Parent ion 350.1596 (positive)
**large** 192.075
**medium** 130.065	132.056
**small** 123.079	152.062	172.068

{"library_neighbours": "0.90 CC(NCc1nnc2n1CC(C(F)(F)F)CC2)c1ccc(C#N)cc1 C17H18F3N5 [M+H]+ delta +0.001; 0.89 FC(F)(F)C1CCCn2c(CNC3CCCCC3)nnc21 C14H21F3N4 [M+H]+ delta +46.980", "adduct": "[M+H]+", "formula": "C17H18F3N5", "fragments": "192.075 C7H9F3N3+, 132.056 C7H6N3+, 130.065 C9H8N+", "name": "4-[1-({[8-(trifluoromethyl)-5H,6H,7H,8H-[1,2,4]triazolo[4,3-a]pyridin-3-yl]methyl}amino)ethyl]benzonitrile", "smiles": "C(F)(F)(F)C1CCCn2c(CNC(C)c3ccc(C#N)cc3)nnc21", "instrument": "Bruker timsTOF Pro 2", "collision_energy": "40 eV", "ccs": "171.4"}
